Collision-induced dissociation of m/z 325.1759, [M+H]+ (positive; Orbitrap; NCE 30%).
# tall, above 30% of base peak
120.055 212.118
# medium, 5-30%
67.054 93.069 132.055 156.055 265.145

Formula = C17H20N6O
Fragments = 212.118 C13H14N3+; 156.055 C9H6N3+; 132.055 C7H6N3+; 120.055 C6H6N3+; 93.069 C7H9+; 67.054 C5H7+
Smiles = COCc1cn(C2CC3CCC(C2)N3c2ncccc2C#N)nn1
